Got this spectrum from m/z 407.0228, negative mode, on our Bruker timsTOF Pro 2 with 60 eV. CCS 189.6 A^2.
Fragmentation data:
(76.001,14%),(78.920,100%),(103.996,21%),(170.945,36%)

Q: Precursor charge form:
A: [M-H]-
Q: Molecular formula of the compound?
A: C15H16BrF3N2O3
Q: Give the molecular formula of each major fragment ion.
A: 170.945 C6H4BrO-, 78.920 Br-, 76.001 C2F2N-
Q: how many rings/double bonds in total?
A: 7
Q: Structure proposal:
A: O=C(NCC(F)(F)F)C(=O)N1CCC(Oc2cccc(Br)c2)CC1
